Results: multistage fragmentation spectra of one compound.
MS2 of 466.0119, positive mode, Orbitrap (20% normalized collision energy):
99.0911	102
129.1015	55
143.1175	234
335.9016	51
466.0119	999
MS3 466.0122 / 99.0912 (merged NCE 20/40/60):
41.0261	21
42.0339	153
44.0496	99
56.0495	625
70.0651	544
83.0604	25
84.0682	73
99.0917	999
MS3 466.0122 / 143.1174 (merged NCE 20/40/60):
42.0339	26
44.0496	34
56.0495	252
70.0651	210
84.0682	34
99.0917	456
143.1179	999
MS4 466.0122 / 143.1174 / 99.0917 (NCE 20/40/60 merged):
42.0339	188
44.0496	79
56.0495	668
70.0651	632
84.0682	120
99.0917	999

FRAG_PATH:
C19H22Br2N3O+, minus C14H11Br2NO gives C5H11N2+
C19H22Br2N3O+, minus C12H7Br2N gives C7H15N2O+, minus C2H4O gives C5H11N2+
Q: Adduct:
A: [M+H]+
Q: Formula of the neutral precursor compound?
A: C19H21Br2N3O
Q: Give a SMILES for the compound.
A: OC(CN1CCNCC1)Cn1c2ccc(Br)cc2c2cc(Br)ccc21
